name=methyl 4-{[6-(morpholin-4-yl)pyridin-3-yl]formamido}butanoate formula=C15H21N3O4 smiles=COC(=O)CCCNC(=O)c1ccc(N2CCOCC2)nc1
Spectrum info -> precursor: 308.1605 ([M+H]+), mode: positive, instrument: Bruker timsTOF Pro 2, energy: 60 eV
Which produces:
# above 30% of base peak
78.0342 [C5H4N+]; 92.0499; 119.0610 [C7H7N2+]; 120.0449 [C7H6NO+]; 120.0681 [C7H8N2+]; 147.0558 [C8H7N2O+]; 164.0895
# 5-30%
93.0450 [C5H5N2+]; 118.0529 [C7H6N2+]; 121.0422; 121.0755 [C7H9N2+]; 133.0404 [C7H5N2O+]; 133.0762 [C8H9N2+]; 136.0760; 149.0715 [C8H9N2O+]; 191.0822 [C10H11N2O2+]
